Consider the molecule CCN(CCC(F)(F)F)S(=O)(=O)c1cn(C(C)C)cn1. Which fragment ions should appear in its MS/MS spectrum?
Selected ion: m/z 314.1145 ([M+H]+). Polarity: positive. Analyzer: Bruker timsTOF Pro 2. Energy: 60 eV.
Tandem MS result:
> 30 %: 67.030 87.002 126.053 130.991
5–30 %: 77.020 80.050 81.058 94.052 106.044 108.069 109.076 112.038 114.053 132.987 140.068 142.084
≤ 5 %: 68.037 75.985 83.025 106.048
Collision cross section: 162.3
